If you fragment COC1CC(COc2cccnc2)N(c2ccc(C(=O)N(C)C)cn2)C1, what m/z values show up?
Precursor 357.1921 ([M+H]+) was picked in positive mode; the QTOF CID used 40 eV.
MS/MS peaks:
- 176.0959 (3) [C10H12N2O+]
- 187.0863 (5) [C11H11N2O+]
- 189.1022 (3) [C11H13N2O+]
- 190.1041 (14)
- 219.1132 (24) [C12H15N2O2+]
- 230.1289 (9) [C13H16N3O+]
- 262.1555 (100) [C14H20N3O2+]
- 312.1346 (21) [C17H18N3O3+]
CCS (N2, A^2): 178.2
